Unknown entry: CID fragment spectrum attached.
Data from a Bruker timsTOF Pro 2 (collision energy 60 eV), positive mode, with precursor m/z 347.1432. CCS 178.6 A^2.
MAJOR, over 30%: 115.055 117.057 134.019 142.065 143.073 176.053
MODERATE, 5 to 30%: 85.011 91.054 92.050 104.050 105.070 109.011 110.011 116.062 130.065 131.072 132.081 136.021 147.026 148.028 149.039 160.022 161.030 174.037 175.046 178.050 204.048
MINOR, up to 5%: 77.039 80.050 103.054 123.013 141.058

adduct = [M+H]+
formula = C18H22N2O3S
smiles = c1(-n2cccc2)sc(C)c(C)c1C(=O)N1CCC(C(=O)OC)CC1
name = methyl 1-[4,5-dimethyl-2-(1H-pyrrol-1-yl)thiophene-3-carbonyl]piperidine-4-carboxylate
